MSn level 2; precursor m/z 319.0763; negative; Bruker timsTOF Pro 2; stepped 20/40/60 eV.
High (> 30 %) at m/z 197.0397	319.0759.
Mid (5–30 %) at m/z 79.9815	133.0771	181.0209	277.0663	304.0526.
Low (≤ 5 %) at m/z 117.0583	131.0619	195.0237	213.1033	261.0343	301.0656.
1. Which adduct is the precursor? [M-H]-
2. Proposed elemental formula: C15H16N2O4S
3. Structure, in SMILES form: Cc1cc(C(=O)N2CCc3ccc(S(N)(=O)=O)cc32)c(C)o1
